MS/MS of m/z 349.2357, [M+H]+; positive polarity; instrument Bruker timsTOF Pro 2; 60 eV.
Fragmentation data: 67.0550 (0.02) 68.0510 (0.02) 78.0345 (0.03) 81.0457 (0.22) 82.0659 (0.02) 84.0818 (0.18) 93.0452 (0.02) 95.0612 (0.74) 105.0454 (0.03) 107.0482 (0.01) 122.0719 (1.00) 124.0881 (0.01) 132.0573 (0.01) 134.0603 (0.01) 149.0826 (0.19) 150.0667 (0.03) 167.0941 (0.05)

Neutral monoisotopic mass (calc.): 348.2274. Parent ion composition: C17H29N6O2+. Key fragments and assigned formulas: 122.0719 C6H8N3+, 95.0612 C5H7N2+, 81.0457 C4H5N2+. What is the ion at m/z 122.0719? C6H8N3+. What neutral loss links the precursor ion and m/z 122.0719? C11H21N3O2. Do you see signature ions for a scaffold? 84.0818 = tetrahydropyridinium (piperidine type). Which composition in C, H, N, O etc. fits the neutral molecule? C17H28N6O2. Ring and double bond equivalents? 7. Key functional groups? amide; urea; piperidine; pyrimidine. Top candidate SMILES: CNc1nc(C)cc(C(=O)NC2CCN(C(=O)NC(C)(C)C)CC2)n1.
